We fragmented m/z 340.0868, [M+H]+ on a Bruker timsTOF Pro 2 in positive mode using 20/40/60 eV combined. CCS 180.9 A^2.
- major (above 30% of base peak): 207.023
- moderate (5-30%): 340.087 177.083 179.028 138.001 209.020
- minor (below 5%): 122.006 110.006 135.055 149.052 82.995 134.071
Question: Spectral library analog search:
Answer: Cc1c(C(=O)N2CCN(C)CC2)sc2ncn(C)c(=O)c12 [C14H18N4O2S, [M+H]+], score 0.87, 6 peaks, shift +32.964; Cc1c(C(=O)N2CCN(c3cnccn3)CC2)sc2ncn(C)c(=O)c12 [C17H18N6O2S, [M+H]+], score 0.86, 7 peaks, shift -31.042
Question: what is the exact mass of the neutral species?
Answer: 339.0790
Question: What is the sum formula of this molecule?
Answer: C16H13N5O2S
Question: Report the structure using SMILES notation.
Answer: Cc1c(C(=O)Nc2nc3ccccc3[nH]2)sc2ncn(C)c(=O)c12
